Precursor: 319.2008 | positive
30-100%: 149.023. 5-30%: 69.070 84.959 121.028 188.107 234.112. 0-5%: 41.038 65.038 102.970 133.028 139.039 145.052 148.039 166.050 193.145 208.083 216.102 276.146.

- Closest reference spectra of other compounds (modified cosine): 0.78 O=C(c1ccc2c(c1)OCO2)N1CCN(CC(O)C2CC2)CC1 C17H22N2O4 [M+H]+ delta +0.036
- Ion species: [M]+
- Candidate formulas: C16H25N5O2 (+1.6 ppm), C13H26FN5O3 (-1.9 ppm), C15H30ClN3O2 (-4.1 ppm), C11H26ClN9 (+4.3 ppm); 6 CHNOPSFCl formulas within 5 ppm
- What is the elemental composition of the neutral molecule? C16H25N5O2
- Major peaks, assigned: 234.112 C11H14N4O2+
- What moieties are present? imidazole, pyrimidine
- Structure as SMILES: CCCn1c(N2CCCCCC2)nc2c1c(=O)n(C)c(=O)n2C
- Instrument: Orbitrap ID-X
- Energy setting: NCE 60
